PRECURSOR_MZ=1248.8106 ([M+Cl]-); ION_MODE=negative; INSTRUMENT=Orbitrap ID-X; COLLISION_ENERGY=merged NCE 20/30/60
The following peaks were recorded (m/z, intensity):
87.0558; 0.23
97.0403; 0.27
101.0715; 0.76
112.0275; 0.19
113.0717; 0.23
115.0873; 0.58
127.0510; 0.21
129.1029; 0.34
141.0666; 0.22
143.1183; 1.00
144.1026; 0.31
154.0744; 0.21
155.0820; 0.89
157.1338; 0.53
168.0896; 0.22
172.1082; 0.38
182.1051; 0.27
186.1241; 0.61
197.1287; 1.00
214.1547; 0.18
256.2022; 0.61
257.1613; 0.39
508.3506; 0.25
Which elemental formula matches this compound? C63H111N11O12. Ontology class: Peptidomimetics / Peptoid-peptide hybrids. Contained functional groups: lactam; alcohol. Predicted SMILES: C=CC=CCC(C)C(O)C1C(=O)NC(CC)C(=O)N(C)CC(=O)N(C)C(CC(C)C)C(=O)NC(C(C)C)C(=O)N(C)C(CC(C)C)C(=O)NC(C)C(=O)NC(C)C(=O)N(C)C(CC(C)C)C(=O)N(C)C(CC(C)C)C(=O)N(C)C(C(C)C)C(=O)N1C. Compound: Voclosporin.
